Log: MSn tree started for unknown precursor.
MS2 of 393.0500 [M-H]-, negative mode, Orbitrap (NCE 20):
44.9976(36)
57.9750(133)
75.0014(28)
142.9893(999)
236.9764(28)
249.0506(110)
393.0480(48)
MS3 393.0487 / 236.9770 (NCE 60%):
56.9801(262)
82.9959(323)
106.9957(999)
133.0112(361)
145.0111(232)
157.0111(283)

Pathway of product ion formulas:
C18H18ClN2O2S2-, minus C7H12N2S gives C11H6ClO2S-
Which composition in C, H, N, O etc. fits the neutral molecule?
C18H19ClN2O2S2
Annotation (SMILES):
CC1(C)CC2(CC(c3cccs3)c3cc(Cl)c(O)cc3O2)NC(=S)N1
